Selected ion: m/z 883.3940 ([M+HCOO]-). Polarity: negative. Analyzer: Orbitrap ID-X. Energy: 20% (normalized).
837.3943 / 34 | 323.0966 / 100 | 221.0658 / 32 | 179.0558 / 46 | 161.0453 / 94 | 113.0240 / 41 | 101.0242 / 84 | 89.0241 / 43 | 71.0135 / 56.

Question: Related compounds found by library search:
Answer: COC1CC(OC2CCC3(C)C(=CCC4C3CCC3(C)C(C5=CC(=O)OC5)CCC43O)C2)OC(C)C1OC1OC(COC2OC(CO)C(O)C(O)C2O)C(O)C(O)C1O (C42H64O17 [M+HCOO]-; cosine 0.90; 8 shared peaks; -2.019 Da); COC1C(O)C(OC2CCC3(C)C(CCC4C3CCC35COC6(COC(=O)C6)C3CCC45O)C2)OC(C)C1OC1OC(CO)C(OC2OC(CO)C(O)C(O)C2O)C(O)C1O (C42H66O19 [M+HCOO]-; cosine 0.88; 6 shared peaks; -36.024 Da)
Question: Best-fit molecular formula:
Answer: C42H62O17
Question: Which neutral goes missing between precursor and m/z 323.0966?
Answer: C31H44O9
Question: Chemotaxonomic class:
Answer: Organooxygen compounds / Carbohydrates and carbohydrate conjugates
Question: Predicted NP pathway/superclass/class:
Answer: Terpenoids; Steroids; Cardenolides
Question: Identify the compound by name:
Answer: Dehydroadynerigenin beta-neritrioside
Question: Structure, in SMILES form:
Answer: COC1CC(OC2CCC3(C)C(CCC45OC46CC=C(C4=CC(=O)OC4)C6(C)CCC35)C2)OC(C)C1OC1OC(COC2OC(CO)C(O)C(O)C2O)C(O)C(O)C1O
Question: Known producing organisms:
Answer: Nerium oleander
